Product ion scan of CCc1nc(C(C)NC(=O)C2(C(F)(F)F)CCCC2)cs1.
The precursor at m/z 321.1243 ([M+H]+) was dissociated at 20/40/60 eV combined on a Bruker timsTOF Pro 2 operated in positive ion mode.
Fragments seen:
# 5-30%
85.0106; 125.0297 [C6H7NS+]; 142.0498; 321.1246 [C14H20F3N2OS+]
# above 30% of base peak
140.0532 [C7H10NS+]
CCS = 167.0
